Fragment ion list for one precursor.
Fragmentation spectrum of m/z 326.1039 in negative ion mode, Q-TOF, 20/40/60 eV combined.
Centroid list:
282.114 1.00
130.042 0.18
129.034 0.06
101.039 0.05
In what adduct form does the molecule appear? [M-H]-
Proposed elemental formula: C18H17NO5
Connectivity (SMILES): O=C(O)c1cc2cc(CN3CCOC(c4ccco4)C3)ccc2o1
